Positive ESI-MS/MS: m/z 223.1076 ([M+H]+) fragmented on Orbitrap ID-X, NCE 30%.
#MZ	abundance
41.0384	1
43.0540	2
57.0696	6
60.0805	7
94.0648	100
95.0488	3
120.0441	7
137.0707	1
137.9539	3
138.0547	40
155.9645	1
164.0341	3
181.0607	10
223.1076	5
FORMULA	C11H14N2O3
SMILES	CC(C)NC(=O)Nc1ccc(C(=O)O)cc1
